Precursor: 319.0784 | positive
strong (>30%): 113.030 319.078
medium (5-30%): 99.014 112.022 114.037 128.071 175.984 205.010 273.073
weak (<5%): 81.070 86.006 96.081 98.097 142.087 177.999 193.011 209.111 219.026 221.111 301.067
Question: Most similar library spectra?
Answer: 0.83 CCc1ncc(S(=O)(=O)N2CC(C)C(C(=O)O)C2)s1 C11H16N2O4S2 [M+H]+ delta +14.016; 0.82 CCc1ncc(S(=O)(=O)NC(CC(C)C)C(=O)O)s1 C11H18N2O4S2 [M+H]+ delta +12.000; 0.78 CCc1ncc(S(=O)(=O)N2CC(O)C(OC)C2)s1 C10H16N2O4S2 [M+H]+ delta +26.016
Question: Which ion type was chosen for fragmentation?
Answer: [M+H]+
Question: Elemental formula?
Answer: C12H18N2O4S2
Question: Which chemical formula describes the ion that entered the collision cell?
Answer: C12H19N2O4S2+
Question: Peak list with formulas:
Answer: 273.073 C11H17N2O2S2+, 205.010 C6H9N2O2S2+, 175.984 C5H6NO2S2+, 128.071 C6H10NO2+, 114.037 C5H8NS+, 113.030 C5H7NS+, 112.022 C5H6NS+, 99.014 C4H5NS+
Question: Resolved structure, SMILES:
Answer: CCc1ncc(S(=O)(=O)N2CC(C(=O)O)CCC2C)s1
Question: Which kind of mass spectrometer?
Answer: Bruker timsTOF Pro 2
Question: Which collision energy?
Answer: 20/40/60 eV combined
Question: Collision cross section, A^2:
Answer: 171.2
